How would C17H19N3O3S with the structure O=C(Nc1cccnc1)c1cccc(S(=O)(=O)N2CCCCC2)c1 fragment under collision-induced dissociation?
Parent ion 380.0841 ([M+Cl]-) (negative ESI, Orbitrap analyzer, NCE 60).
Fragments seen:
# low (<5%)
344.1089 [C17H18N3O3S-], 41.9981 [CNO-], 228.0541, 195.0565 [C12H7N2O-], 93.0456 [C5H5N2-]
# mid (5-30%)
64.9698 [HO2S-], 63.9620 [O2S-], 119.0248 [C6H3N2O-], 108.0215
# high (>30%)
148.0436 [C5H10NO2S-], 196.0643
